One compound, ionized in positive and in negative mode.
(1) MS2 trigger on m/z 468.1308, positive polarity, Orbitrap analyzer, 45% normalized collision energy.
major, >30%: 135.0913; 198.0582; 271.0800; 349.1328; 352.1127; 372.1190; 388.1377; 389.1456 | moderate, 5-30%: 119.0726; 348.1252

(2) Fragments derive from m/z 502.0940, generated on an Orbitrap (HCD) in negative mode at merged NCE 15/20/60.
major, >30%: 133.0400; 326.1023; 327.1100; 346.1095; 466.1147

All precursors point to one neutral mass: 467.1235 from 468.1308 as [M+H]+; 467.1246 from 502.0940 as [M+Cl]-.
Elemental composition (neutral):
C20H20F3N5O3S
Major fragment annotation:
from the [M+H]+ precursor, 389.1456 C19H18F3N5O+; 388.1377 C19H17F3N5O+; 271.0800 C11H10F3N4O+; 198.0582 C9H12NO2S+; 135.0913 C8H11N2+
Predicted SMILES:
CN(c1cccc(CNc2nc(Nc3ccc(O)cc3)ncc2C(F)(F)F)c1)S(C)(=O)=O
